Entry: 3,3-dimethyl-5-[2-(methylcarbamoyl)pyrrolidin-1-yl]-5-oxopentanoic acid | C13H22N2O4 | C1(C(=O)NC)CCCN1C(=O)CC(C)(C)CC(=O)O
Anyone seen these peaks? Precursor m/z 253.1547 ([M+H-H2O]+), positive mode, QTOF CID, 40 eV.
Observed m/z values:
70.0651	100	C4H8N+
83.0493	80	C5H7O+
129.1027	20	C6H13N2O+
225.1614	12	C12H21N2O2+
97.0657	11	C6H9O+
166.1237	10	C10H16NO+
128.1066	3	C7H14NO+
68.0494	2	C4H6N+
Ion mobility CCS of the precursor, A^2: 155.3
